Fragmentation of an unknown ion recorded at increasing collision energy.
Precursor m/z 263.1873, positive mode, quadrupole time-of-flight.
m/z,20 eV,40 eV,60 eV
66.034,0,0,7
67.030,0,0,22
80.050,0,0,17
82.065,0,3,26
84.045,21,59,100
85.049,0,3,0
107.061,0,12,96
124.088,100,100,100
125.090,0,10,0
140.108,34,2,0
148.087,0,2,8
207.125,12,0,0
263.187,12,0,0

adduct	[M+H]+
fragments	207.125 C10H15N4O+, 140.108 C8H14NO+, 124.088 C6H10N3+, 107.061 C6H7N2+, 84.045 C4H6NO+, 82.065 C5H8N+, 80.050 C5H6N+, 67.030 C3H3N2+
formula	C14H22N4O
smiles	Cc1cc(C)nc(NC2CC(=O)N(C(C)(C)C)C2)n1
